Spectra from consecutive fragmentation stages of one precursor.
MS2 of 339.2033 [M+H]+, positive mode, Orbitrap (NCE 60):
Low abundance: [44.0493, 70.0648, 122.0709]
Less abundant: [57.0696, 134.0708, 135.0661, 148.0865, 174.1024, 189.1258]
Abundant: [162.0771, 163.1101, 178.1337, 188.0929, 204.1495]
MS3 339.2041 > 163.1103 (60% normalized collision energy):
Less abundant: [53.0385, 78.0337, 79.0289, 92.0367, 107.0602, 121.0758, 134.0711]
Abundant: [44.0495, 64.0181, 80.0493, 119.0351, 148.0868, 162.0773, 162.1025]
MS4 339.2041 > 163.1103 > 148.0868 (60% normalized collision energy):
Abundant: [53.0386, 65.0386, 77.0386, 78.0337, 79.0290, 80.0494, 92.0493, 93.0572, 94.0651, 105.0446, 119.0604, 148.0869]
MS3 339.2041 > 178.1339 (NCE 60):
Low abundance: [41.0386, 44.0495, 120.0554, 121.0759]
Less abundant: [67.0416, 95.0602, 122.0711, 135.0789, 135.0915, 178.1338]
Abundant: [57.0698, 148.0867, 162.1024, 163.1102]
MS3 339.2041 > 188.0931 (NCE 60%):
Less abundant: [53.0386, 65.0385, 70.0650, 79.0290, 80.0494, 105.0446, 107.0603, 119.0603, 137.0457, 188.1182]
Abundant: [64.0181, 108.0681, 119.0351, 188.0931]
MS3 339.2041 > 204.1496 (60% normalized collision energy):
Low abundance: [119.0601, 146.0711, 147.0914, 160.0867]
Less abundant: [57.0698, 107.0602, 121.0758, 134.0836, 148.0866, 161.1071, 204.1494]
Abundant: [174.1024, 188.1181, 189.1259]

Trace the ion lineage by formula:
C17H23N8+ -(C8H10N5)-> C9H13N3+ -(CH3)-> C8H10N3+
C17H23N8+ -(C7H7N5)-> C10H16N3+
C17H23N8+ -(C8H13N3)-> C9H10N5+
C17H23N8+ -(C5H5N5)-> C12H18N3+
Determine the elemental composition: C17H22N8. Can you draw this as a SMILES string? CC(C)(C)c1ccc(N2CCN(c3ncnc4[nH]ncc34)CC2)nn1.
